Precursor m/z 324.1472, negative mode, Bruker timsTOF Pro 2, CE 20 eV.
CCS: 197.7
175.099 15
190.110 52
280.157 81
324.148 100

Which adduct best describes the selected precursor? [M-H]-
Predicted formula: C17H19N5O2
Annotate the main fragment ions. 280.157 C16H18N5-, 190.110 C9H12N5-, 175.099 C9H11N4-
Assigned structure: CC(C)(C)c1nnc2ccc(NCc3ccc(C(=O)O)cc3)nn12
Structure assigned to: 4-[({3-tert-butyl-[1,2,4]triazolo[4,3-b]pyridazin-6-yl}amino)methyl]benzoic acid
